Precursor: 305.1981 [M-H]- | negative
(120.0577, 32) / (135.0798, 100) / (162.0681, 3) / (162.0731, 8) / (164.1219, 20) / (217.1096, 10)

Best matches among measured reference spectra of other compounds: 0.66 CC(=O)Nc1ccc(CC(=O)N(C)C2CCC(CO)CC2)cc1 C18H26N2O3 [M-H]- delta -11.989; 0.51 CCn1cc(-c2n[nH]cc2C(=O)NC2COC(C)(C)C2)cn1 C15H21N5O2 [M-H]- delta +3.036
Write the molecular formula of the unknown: C16H26N4O2
What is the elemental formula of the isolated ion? C16H25N4O2-
Peak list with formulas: 217.1096 C11H13N4O-; 120.0577 C6H6N3-
Give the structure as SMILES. CC1CN(C(=O)Nc2ccc(N(CC)CC)nc2)CC(C)O1
Instrument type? Bruker timsTOF Pro 2
CE: 40 eV
Collision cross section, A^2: 186.5
